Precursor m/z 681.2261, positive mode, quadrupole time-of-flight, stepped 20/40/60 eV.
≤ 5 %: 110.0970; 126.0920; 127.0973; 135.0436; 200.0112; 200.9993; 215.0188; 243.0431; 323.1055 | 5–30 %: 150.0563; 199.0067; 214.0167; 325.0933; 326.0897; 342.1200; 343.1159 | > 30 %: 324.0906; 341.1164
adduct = [2M+H]+
formula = C15H20N2O5S
smiles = COc1ccc(S(=O)(=O)N2CCC3(CCOC3)C2)cc1C(N)=O
